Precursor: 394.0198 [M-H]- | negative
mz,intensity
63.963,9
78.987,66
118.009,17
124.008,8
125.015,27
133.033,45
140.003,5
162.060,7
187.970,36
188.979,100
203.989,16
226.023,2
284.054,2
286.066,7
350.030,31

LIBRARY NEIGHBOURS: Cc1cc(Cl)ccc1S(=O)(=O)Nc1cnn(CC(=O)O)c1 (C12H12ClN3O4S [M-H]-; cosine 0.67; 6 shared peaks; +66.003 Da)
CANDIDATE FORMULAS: C13H10FN7O3S2 (0.0 ppm), C14H18ClNO6S2 (+1.7 ppm), C16H14Cl2F3NO3 (-8.1 ppm); 201 CHNOPSFCl formulas within 10 ppm
FORMULA: C14H18ClNO6S2
RDBE: 6
SMILES: c1c(S(=O)(=O)N2CCC(CS(C)(=O)=O)C2)cc(Cl)c(C)c1C(=O)O
INSTRUMENT: Bruker timsTOF Pro 2
COLLISION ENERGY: 40 eV
CCS: 178.2
